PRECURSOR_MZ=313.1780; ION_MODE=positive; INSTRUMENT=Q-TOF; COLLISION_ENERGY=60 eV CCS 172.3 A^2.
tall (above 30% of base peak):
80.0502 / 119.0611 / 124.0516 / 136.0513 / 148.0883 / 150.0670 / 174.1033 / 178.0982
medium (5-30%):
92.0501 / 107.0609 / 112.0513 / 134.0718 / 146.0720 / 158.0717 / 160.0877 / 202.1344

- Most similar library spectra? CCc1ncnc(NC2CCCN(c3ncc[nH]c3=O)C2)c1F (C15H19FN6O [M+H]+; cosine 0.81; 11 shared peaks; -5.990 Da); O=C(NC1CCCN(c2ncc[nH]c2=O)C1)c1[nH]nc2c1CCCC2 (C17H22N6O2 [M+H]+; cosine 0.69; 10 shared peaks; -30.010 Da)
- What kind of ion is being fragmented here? [M+H]+
- Formula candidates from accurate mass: C15H24F4O2 (-1.7 ppm), C13H29O6P (+1.8 ppm), C16H20N6O (+2.8 ppm), C10H22F2N6O3 (-4.6 ppm), C13H26F2N2O2S (+7.7 ppm); 31 CHNOPSFCl formulas within 10 ppm
- Which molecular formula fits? C16H20N6O
- Assigned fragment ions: 174.1033 C10H12N3+; 136.0513 C6H6N3O+; 119.0611 C7H7N2+
- Interpret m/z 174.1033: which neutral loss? C6H9N3O
- Suggested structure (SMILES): O=c1[nH]ccnc1N1CCCC(Nc2ccnc(C3CC3)n2)C1
- Assigned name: 3-{3-[(2-cyclopropylpyrimidin-4-yl)amino]piperidin-1-yl}-1,2-dihydropyrazin-2-one
